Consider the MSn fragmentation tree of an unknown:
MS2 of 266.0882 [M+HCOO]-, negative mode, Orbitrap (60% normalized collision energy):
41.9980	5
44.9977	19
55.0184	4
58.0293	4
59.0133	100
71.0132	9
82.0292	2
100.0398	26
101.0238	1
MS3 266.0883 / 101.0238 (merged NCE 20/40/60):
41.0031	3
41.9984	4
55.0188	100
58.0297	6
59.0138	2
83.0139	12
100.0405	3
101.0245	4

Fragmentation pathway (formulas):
C9H16NO8-, minus C5H11NO5 gives C4H5O3-
{"formula": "C8H15NO6", "np_class": "Carbohydrates; Aminosugars and aminoglycosides", "smiles": "CC(=O)NC(C=O)C(O)C(O)C(O)CO", "reported_from": "Phaseolus vulgaris, Homo sapiens"}
